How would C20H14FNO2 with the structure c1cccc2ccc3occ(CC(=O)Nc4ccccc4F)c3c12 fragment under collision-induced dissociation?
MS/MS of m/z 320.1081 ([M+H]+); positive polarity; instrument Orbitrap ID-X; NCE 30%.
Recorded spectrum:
112.055 216 C6H7FN+
138.035 34 C7H5FNO+
153.070 23 C12H9+
155.085 34 C12H11+
165.070 27 C13H9+
181.065 999 C13H9O+
183.080 120 C13H11O+
209.060 87 C14H9O2+
320.110 48
